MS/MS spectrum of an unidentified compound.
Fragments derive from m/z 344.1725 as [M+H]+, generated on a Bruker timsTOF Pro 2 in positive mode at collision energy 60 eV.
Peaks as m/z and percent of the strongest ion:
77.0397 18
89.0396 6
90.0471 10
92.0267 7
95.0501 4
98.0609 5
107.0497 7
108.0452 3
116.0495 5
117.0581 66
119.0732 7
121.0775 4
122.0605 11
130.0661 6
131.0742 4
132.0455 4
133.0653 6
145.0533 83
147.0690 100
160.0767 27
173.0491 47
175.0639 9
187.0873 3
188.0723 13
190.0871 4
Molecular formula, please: C17H21N5O3
Functional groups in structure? amide, methoxy, secondary amine, benzene ring, morpholine, pyrrolidine
Structure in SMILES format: COc1ccc(-n2nnc(C(=O)N3CCOC4CNCC43)c2C)cc1
